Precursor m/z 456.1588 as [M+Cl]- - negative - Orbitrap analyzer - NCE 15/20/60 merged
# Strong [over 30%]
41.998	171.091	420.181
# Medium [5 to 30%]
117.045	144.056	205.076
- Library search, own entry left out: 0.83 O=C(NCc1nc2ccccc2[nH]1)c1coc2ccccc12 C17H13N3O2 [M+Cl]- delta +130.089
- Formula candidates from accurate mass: C22H28FNO6 (-1.6 ppm), C26H23N5O (-2.0 ppm), C20H36ClNO2S2 (+4.3 ppm); 60 CHNOPSFCl formulas within 5 ppm
- What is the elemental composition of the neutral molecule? C26H23N5O
- Fragment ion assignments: 420.181 C26H22N5O-, 205.076 C14H9N2-, 171.091 C11H11N2-, 144.056 C8H6N3-, 117.045 C7H5N2-, 41.998 CNO-
- Structure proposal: c1ccc2nc(-c3cccnc3)cc(C(=O)NC(c3nc4ccccc4[nH]3)C(C)C)c2c1
